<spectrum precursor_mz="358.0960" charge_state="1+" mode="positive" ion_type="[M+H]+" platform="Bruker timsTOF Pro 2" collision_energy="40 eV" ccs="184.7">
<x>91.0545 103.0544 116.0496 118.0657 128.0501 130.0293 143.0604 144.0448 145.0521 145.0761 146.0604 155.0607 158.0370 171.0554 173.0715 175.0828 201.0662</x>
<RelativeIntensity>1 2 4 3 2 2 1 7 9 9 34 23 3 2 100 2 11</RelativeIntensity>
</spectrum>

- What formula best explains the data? C18H16ClN3O3
- Which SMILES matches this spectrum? COc1ccc(NC(=O)Cc2nn(C)c(=O)c3ccccc23)cc1Cl
